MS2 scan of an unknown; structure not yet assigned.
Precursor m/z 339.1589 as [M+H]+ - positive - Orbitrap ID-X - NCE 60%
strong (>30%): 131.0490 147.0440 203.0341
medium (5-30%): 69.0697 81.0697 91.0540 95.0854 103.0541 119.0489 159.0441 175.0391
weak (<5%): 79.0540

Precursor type [M+H]+; M(neutral) = 339.1589 - 1.0073 = 338.1516 Da.
There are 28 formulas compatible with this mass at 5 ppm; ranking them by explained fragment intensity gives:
C21H22O4 -0.5 ppm, 100%
C14H22N6O2S -2.6 ppm, 100%
C16H23ClN4O2 +2.0 ppm, 79%
C15H23N4O3P +2.5 ppm, 79%
C18H23FO5 -3.9 ppm, 79%
Tied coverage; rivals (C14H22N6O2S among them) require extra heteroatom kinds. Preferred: C21H22O4, -0.5 ppm, RDBE 11.
Identify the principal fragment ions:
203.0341 C11H7O4+, loss of C10H16
175.0391 C10H7O3+, loss of C11H16O
159.0441 C10H7O2+, loss of C11H16O2
81.0697 C6H9+, loss of C15H14O4
69.0697 C5H9+, loss of C16H14O4; prenyl cation
Substructure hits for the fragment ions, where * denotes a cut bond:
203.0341 *Oc1c2ccoc2cc2oc(=O)ccc12
81.0697 *CCC=C(C)C
69.0697 *CC=C(C)C
Molecule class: Lipids and lipid-like molecules > Prenol lipids > Terpene lactones
Most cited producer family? Rutaceae
The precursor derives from Bergamottin (C21H22O4), SMILES CC(C)=CCCC(C)=CCOc1c2ccoc2cc2oc(=O)ccc12.
